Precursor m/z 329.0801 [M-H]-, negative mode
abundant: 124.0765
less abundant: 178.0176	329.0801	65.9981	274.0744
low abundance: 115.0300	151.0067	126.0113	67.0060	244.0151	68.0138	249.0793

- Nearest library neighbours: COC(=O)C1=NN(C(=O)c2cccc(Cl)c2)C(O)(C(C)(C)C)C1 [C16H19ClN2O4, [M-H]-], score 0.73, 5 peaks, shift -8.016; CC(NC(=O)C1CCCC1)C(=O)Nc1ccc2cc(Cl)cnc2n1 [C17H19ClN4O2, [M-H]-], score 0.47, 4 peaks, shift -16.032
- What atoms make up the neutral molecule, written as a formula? C16H15ClN4O2
- Major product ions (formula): 274.0744 C14H13ClN3O-; 178.0176 C8H5ClN3-; 124.0765 C7H10NO-; 115.0300 C7H3N2-; 65.9981 C3NO-
- Which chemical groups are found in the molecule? ketone, aniline nitrogen, nitrile, benzene ring, aryl chloride
- Structural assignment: CC(C)(C)c1cc(C(=O)C(C#N)=NNc2cccc(Cl)c2)no1
- So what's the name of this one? ESI-09
- MS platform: Orbitrap ID-X
- Which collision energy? NCE 20/30/60 merged
